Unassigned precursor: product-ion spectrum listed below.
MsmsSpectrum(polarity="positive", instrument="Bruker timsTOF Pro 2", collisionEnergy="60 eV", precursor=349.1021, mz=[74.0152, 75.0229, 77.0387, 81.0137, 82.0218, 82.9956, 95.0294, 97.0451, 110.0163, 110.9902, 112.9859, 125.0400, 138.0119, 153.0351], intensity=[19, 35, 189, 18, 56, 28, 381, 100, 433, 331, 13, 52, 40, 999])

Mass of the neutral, [M+H]+ basis: 349.1021 - 1.0073 = 348.0948 Da
The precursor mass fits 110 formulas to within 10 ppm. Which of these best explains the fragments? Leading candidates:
C17H17FN2O3S +1.2 ppm, 100%
C16H19ClF2O4 +2.4 ppm, 100%
C15H19F2O5P +2.9 ppm, 100%
On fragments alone C17H17FN2O3S and C16H19ClF2O4 are a draw. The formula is C17H17FN2O3S (+1.2 ppm, RDBE 10).
How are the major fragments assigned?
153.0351 C8H6FO2+, loss of C9H12N2OS
110.9902 C5H3OS+, loss of C12H15FN2O2
110.0163 C6H3FO+, loss of C11H15N2O2S
97.0451 C6H6F+, loss of C11H12N2O3S
95.0294 C6H4F+, loss of C11H14N2O3S
82.0218 C5H3F+, loss of C12H15N2O3S
77.0387 C6H5+, loss of C11H13FN2O3S; phenyl
ID: COc1ccc(C(=O)N2CCN(C(=O)c3cccs3)CC2)c(F)c1  FORMULA: C17H17FN2O3S
